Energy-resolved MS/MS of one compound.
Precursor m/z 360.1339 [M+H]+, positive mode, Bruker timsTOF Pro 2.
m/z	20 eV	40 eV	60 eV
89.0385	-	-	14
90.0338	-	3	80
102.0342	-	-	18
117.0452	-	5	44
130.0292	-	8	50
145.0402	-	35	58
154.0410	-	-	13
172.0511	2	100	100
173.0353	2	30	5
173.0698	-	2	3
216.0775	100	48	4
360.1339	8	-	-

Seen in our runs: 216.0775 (C11H10N3O2+) tops the low-energy scan, 172.0511 (C9H6N3O+) tops the high-energy scan.
FRAGMENTS	216.0775 C11H10N3O2+, 173.0353 C9H5N2O2+, 172.0511 C9H6N3O+, 154.0410 C9H4N3+, 145.0402 C8H5N2O+, 130.0292 C8H4NO+, 117.0452 C7H5N2+
FORMULA	C21H17N3O3
SMILES	O=C(NCCOc1ccc2ccccc2c1)c1n[nH]c(=O)c2ccccc12
